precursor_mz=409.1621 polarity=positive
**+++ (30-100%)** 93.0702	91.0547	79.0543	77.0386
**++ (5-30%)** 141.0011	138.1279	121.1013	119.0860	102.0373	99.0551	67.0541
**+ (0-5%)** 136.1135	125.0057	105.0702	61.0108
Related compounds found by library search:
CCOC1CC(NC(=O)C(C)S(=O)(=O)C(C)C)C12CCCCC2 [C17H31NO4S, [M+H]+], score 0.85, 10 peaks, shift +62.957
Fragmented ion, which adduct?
[M+H]+
Molecular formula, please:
C20H28N2O3S2
Identify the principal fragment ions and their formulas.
141.0011 C6H5O2S+; 138.1279 C9H16N+; 121.1013 C9H13+; 102.0373 C4H8NS+; 93.0702 C7H9+; 91.0547 C7H7+; 79.0543 C6H7+; 77.0386 C6H5+
Suggested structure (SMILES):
c1ccccc1S(=O)(=O)NC(CCSC)C(=O)NCC1CC2CC1C1CC21
Which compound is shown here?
2-benzenesulfonamido-4-(methylsulfanyl)-N-({tricyclo[3.2.1.0,2,4]octan-6-yl}methyl)butanamide
Instrument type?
Bruker timsTOF Pro 2
Collision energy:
60 eV
CCS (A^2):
198.7
